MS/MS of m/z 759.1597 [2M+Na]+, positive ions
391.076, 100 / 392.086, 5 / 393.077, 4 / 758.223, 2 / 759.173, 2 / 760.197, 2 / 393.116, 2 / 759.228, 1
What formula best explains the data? C16H20N2O4S2
Instrument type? Bruker timsTOF Pro 2
CE: 20 eV
CCS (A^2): 249.9
